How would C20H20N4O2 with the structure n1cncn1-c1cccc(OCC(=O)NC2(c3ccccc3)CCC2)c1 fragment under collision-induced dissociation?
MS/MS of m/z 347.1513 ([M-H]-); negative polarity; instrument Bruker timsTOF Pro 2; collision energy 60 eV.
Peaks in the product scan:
[68.026 172] C2H2N3-
[92.015 92]
[104.051 97] C7H6N-
[118.030 296] C7H4NO-
[132.045 84] C8H6NO-
[133.041 999]
[160.052 900] C8H6N3O-
Ion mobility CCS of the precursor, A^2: 180.0
